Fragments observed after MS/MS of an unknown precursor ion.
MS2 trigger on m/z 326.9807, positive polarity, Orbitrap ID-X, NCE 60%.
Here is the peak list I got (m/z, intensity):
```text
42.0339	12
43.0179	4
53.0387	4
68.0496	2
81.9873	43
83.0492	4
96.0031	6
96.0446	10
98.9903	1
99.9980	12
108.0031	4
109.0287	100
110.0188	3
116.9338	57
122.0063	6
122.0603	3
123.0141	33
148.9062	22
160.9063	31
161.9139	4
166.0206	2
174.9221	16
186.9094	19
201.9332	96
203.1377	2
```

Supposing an [M+H]+ ion, M works out to 326.9807 - 1.0073 = 325.9734 Da.
Allowing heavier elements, C12H11BrN2O2S fits at +3.0 ppm (RDBE 8).
Diagnostic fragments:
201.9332 C6H5BrNS+, loss of C6H7NO2
186.9094 C5H2BrNS+, loss of C7H10NO2
160.9063 C4H2BrS+, loss of C8H10N2O2
123.0141 C6H5NS+, loss of C6H7BrNO2
122.0063 C6H4NS+, loss of C6H8BrNO2
109.0287 C6H5O2+, loss of C6H7BrN2S
96.0446 C5H6NO+, loss of C7H6BrNOS
81.9873 C4H2S+, loss of C8H10BrN2O2
42.0339 C2H4N+, loss of C10H8BrNO2S
Which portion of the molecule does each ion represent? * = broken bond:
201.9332 *N=C(C)c1ccc(Br)s1
186.9094 *N=C(*)c1ccc(Br)s1
160.9063 *c1ccc(Br)s1
123.0141 *N=C(C)c1ccc(*)s1
Structure: CC(=NNC(=O)c1ccoc1C)c1ccc(Br)s1 (C12H11BrN2O2S).
